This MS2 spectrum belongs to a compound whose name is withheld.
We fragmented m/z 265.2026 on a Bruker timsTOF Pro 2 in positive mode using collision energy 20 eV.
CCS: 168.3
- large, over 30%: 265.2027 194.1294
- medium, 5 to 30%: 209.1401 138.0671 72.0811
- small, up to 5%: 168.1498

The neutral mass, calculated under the [M+H]+ assumption, is 265.2026 - 1.0073 = 264.1953 Da.
Candidate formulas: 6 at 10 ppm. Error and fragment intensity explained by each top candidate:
C14H24N4O +1.2 ppm, 100%
C12H29N2O2P -5.1 ppm, 91%
C13H28O5 +6.2 ppm, 8%
C7H21FN10 +7.0 ppm, 87%
The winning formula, C14H24N4O, shows a +1.2 ppm deviation and RDBE 5.
So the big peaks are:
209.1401 C10H17N4O+, loss of butene (C4H8)
194.1294 C10H16N3O+, loss of C4H9N
138.0671 C6H8N3O+, loss of C8H17N
72.0811 C4H10N+, loss of C10H15N3O
Substructure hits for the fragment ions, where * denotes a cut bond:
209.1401 *NC(=O)Nc1cnn(CC(C)C)c1CC
194.1294 *C(=O)Nc1cnn(CC(C)C)c1CC
138.0671 *C(=O)Nc1cnn(*)c1CC
72.0811 *NCC(=C)C
Candidate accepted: C=C(C)CNC(=O)Nc1cnn(CC(C)C)c1CC, C14H24N4O.
